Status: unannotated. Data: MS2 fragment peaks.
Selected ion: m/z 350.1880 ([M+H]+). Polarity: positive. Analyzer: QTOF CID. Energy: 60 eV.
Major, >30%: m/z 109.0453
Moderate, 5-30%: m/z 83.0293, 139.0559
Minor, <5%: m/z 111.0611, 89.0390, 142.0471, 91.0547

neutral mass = 349.1802
precursor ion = C18H25FN3O3+
fragments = 139.0559 C8H8FO+, 109.0453 C7H6F+, 83.0293 C5H4F+
diagnostic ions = 109.0453 = fluorobenzyl
formula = C18H24FN3O3
rdbe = 8
groups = methoxy, secondary amine, benzene ring, pyrazole, aryl fluoride
smiles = COCCn1cc(C2OCCC2NCc2cc(F)ccc2OC)cn1
